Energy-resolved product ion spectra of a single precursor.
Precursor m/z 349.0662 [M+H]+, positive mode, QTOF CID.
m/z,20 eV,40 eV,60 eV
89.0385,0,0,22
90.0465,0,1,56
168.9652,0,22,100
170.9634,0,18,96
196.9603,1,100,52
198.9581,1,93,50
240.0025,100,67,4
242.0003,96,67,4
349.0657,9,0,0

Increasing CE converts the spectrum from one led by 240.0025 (C10H11BrNO+) to one led by 168.9652 (C7H6Br+).
Label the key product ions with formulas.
240.0025 C10H11BrNO+; 196.9603 C8H6BrO+; 168.9652 C7H6Br+; 90.0465 C7H6+; 89.0385 C7H5+
Formula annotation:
C15H17BrN4O
Structure, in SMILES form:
Cc1cc(Br)cc(C(=O)NCCn2cnnc2C2CC2)c1
